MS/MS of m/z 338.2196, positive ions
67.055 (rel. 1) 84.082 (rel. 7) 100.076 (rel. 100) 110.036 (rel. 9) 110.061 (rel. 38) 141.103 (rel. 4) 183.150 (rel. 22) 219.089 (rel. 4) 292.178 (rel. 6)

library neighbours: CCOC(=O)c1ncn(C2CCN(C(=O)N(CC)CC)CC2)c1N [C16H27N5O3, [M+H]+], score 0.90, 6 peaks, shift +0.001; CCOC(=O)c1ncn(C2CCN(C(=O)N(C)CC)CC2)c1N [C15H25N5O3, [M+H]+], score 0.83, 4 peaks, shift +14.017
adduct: [M+H]+
formula: C16H27N5O3
diagnostic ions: 84.082 = tetrahydropyridinium (piperidine type)
rdbe: 6
smiles: CCOC(=O)c1ncn(C2CCN(C(=O)N(C)C(C)C)CC2)c1N
name: ethyl 5-amino-1-{1-[methyl(propan-2-yl)carbamoyl]piperidin-4-yl}-1H-imidazole-4-carboxylate
instrument: Bruker timsTOF Pro 2
collision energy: 40 eV
ccs: 184.7
